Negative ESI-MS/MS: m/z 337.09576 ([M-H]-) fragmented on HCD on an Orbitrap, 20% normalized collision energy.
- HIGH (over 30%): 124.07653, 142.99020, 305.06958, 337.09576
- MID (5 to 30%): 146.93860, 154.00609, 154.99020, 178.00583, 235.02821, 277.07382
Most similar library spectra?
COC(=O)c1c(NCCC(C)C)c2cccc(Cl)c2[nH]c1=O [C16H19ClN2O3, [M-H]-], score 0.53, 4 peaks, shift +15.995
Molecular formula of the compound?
C16H19ClN2O4
Deduce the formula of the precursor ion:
C16H18ClN2O4-
Fragmentation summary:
305.06958 C15H14ClN2O3-, 277.07382 C14H14ClN2O2-, 124.07653 C7H10NO-
Putative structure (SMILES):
COC(=O)C1=NN(C(=O)c2cccc(Cl)c2)C(O)(C(C)(C)C)C1
